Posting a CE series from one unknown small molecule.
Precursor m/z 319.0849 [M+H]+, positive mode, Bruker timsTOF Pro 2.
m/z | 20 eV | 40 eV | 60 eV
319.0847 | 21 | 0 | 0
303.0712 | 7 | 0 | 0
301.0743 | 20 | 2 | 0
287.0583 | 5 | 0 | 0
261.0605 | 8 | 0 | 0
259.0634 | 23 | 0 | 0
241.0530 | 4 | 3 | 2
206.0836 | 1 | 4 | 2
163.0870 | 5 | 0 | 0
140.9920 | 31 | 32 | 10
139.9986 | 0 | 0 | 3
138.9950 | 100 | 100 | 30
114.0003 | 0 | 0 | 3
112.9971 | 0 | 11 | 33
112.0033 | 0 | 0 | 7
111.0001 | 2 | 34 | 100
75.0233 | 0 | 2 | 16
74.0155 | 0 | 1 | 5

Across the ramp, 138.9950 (C7H4ClO+) is the base peak at the low end and 111.0001 (C6H4Cl+) at the high end.
fragments: 301.0743 C16H14ClN2O2+; 259.0634 C14H12ClN2O+; 138.9950 C7H4ClO+; 111.0001 C6H4Cl+; 75.0233 C6H3+
formula: C16H15ClN2O3
smiles: c1(Cl)ccc(C(=O)Nc2ccccc2NCC(=O)OC)cc1
